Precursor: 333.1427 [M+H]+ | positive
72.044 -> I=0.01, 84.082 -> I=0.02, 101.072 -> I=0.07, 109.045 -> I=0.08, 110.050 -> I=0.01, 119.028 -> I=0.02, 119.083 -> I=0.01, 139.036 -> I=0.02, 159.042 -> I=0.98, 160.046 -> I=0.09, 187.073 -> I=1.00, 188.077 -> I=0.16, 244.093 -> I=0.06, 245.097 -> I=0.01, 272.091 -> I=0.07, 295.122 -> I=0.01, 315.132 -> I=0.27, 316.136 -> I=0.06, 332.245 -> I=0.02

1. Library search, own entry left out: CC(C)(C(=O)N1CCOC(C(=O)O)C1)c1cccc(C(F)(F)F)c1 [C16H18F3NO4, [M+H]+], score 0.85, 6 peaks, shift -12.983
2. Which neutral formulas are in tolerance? C15H19F3N2O3 (+1.9 ppm), C12H24Cl2F2N4 (+2.5 ppm), C8H22F2N8S2 (-6.8 ppm); 60 CHNOPSFCl formulas within 10 ppm
3. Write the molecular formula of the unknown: C15H19F3N2O3
4. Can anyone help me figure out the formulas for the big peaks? 315.132 C15H18F3N2O2+; 272.091 C13H13F3NO2+; 187.073 C10H10F3+; 109.045 C7H6F+; 101.072 C4H9N2O+
5. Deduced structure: CC(C)(C(=O)NCC(=O)NCCO)c1cccc(C(F)(F)F)c1
6. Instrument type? Bruker timsTOF Pro 2
7. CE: 20/40/60 eV combined
8. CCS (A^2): 177.6
